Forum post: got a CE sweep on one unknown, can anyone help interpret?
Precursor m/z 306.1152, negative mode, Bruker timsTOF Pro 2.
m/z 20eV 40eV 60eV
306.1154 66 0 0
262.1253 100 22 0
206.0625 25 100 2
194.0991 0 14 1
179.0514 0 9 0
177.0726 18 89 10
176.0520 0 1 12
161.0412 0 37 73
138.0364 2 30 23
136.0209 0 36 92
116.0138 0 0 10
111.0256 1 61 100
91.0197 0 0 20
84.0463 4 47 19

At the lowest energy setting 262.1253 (C15H17FNO2-) is the base peak; at the highest, 111.0256 (C6H4FO-) is.
ADDUCT: [M-H]-
FRAGMENTS: 262.1253 C15H17FNO2-; 206.0625 C11H9FNO2-; 194.0991 C11H13FNO-; 177.0726 C11H10FO-; 176.0520 C10H7FNO-; 161.0412 C10H6FO-; 138.0364 C7H5FNO-; 136.0209 C7H3FNO-
FORMULA: C16H18FNO4
SMILES: CC1(C)CC(NC(=O)C2(C(=O)O)CC2)c2ccc(F)cc2O1
NAME: 1-[(7-fluoro-2,2-dimethyl-3,4-dihydro-2H-1-benzopyran-4-yl)carbamoyl]cyclopropane-1-carboxylic acid
